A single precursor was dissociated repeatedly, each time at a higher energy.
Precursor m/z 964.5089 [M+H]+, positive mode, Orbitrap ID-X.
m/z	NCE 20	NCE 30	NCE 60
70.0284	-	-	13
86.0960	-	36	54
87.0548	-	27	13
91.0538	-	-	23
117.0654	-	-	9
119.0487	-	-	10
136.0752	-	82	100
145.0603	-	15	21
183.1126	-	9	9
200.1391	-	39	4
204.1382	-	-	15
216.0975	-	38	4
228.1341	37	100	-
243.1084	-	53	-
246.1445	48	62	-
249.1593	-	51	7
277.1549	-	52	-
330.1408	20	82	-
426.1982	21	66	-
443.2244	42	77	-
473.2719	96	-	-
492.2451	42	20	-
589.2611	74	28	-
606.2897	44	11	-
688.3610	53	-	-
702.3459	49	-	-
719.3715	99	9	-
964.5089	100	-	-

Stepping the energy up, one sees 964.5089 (C43H70N11O14+) lose its lead to 136.0752 (C8H10NO+).
Which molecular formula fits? C43H69N11O14
Resolved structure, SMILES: CC(C)CC(NC(=O)C(CC(N)=O)NC(=O)C(CC(C)C)NC(=O)C(CC(N)=O)NC(=O)C(C)NC(=O)CNC(=O)C(CO)NC(=O)C(CC(C)C)NC(=O)C(N)Cc1ccc(O)cc1)C(=O)O
Identified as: Carcinoembryonic Antigen CEA
